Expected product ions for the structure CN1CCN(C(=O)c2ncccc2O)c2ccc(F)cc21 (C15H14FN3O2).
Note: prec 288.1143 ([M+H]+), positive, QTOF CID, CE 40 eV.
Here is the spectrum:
high (30-100%) at m/z 94.0289 [C5H4NO+] 151.0675 [C8H8FN2+] 152.0750 [C8H9FN2+] 166.0908 [C9H11FN2+] 167.0981 [C9H12FN2+].
mid (5-30%) at m/z 122.0242 [C6H4NO2+] 137.0514 [C7H6FN2+] 138.0596 [C7H7FN2+] 139.0670 [C7H8FN2+] 165.0826 [C9H10FN2+].
low (0-5%) at m/z 66.0338 [C4H4N+] 124.0559 [C7H7FN+].
